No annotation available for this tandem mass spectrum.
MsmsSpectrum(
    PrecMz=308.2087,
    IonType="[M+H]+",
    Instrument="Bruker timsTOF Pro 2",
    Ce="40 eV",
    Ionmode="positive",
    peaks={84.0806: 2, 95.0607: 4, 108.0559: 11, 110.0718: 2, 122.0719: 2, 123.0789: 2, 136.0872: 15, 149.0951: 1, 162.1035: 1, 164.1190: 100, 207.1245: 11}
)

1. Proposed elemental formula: C15H25N5O2
2. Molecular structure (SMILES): Cn1cc(N2CCCC(NC(=O)NCC(O)C3CC3)C2)cn1
